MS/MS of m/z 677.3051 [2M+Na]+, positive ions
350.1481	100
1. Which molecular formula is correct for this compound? C18H21N3O3
2. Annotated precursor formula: C36H42N6NaO6+
3. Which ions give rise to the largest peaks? 350.1481 C18H21N3NaO3+
4. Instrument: Bruker timsTOF Pro 2
5. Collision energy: 20 eV
6. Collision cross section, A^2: 255.5
